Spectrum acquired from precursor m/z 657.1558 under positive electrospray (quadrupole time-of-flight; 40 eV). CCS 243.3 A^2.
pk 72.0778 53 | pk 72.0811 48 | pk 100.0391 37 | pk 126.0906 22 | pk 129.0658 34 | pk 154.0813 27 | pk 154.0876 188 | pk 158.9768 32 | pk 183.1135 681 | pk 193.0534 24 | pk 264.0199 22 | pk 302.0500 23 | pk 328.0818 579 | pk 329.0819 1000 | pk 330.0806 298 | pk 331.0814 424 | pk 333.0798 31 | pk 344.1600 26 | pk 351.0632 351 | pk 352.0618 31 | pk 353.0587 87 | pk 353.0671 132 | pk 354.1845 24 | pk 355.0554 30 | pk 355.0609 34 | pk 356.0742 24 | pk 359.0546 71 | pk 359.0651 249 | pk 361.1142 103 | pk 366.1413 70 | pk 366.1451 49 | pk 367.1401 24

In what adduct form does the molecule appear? [2M+H]+
What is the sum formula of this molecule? C15H18Cl2N2O2
Precursor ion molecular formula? C30H37Cl4N4O4+
Assign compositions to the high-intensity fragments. 329.0819 C15H19Cl2N2O2+, 183.1135 C9H15N2O2+, 154.0876 C8H12NO2+, 129.0658 C5H9N2O2+, 100.0391 C4H6NO2+, 72.0811 C4H10N+
Canonical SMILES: CC(C)(CNC(=O)C1CNC(=O)C1)c1c(Cl)cccc1Cl
Give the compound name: N-[2-(2,6-dichlorophenyl)-2-methylpropyl]-5-oxopyrrolidine-3-carboxamide
